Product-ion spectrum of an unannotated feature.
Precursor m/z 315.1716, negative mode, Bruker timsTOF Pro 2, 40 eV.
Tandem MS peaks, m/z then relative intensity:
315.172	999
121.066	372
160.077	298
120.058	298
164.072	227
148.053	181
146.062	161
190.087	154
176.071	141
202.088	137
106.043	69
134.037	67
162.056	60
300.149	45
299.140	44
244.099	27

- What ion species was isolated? [M-H]-
- Empirical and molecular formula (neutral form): C18H24N2O3
- Suggested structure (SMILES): CCc1cc(C(=O)N2CCC(C(=O)N3CCCC3)C2)ccc1O
- Any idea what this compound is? 2-ethyl-4-[3-(pyrrolidine-1-carbonyl)pyrrolidine-1-carbonyl]phenol
